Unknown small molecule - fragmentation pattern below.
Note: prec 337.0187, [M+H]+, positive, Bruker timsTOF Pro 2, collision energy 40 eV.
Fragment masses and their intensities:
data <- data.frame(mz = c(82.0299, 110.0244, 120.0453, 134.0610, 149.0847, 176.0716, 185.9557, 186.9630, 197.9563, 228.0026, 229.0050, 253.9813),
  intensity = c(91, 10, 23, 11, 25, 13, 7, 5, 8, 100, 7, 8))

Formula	C14H13BrN2O3
Smiles	C(C(=O)N1CC(C)Oc2ccc(Br)cc21)c1ccon1
